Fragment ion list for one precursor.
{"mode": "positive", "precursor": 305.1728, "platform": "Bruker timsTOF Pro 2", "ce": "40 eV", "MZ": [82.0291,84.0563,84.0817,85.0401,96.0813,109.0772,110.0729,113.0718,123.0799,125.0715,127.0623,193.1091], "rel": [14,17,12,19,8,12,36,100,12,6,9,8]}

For [M+H]+ the neutral molecule weighs 305.1728 - 1.0073 = 304.1655.
23 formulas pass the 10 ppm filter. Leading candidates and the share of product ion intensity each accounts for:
C11H21FN6O3 -1.3 ppm, 97%
C14H20N6O2 +2.5 ppm, 100%
C12H25N4O3P -3.0 ppm, 97%
C13H25ClN4O2 -3.6 ppm, 97%
On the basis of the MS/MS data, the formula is C14H20N6O2 (+2.5 ppm; 8 rings and double bonds).
Sub-formulas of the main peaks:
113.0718 C5H9N2O+, loss of C9H12N4O
85.0401 C3H5N2O+, loss of C11H16N4O
84.0817 C5H10N+, loss of C9H11N5O2
84.0563 C3H6N3+, loss of C11H15N3O2
82.0291 C4H4NO+, loss of C10H17N5O
Final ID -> CCn1cc(OC2CCCC2NC(=O)c2cnnn2C)cn1 | C14H20N6O2
